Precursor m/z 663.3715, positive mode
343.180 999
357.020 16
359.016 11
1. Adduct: [2M+Na]+
2. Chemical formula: C18H25FN2O2
3. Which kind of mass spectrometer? Bruker timsTOF Pro 2
4. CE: 40 eV
5. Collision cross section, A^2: 251.0
